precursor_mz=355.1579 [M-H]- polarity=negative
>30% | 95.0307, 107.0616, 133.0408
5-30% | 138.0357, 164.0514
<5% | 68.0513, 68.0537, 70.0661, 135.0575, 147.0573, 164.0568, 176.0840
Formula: C19H21FN4O2. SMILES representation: C(=O)(c1ccc(F)cc1)N1CCCN(C(=O)c2c[nH]nc2C2CC2)CC1. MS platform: Bruker timsTOF Pro 2. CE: 60 eV. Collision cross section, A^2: 185.1.
